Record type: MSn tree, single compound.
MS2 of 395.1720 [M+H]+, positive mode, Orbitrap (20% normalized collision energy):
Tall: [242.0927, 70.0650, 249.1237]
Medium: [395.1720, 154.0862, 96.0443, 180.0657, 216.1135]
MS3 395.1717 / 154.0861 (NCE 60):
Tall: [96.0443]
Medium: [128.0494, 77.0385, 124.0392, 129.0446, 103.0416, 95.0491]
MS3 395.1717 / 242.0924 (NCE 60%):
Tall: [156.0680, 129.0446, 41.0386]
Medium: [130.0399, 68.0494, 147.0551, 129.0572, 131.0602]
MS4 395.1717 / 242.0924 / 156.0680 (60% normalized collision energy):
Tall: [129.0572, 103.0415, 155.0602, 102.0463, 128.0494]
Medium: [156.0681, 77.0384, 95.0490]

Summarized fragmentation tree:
C21H23N4O4+, minus C13H11N3O2 gives C8H12NO2+
C21H23N4O4+, minus C8H11NO2 gives C13H12N3O2+, minus C3H4NO2 gives C10H8N2+
Q: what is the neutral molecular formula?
C21H22N4O4
Elucidated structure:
COc1cccc(NC(=O)N2CCC(Oc3cnc4ccccc4n3)C2)c1OC
